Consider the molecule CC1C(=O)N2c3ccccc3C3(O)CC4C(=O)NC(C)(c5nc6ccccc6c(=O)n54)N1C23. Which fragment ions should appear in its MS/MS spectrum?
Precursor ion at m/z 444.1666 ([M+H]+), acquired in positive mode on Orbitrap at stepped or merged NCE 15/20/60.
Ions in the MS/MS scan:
130.0650	5
144.0807	15
154.0651	10
169.0762	4
171.0557	3
171.0919	75
173.0713	4
187.0863	3
199.0866	100
200.0822	3
228.0770	43
240.0768	4
426.1572	21
444.1673	4
